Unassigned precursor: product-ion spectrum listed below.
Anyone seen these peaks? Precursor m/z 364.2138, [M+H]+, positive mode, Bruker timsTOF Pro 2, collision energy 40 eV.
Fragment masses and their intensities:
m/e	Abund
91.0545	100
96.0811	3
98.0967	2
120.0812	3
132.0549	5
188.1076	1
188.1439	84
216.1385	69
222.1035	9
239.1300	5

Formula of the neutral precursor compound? C21H25N5O. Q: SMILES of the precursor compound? CC1(C(=O)NCc2nc3cccnc3[nH]2)CCN(Cc2ccccc2)CC1.
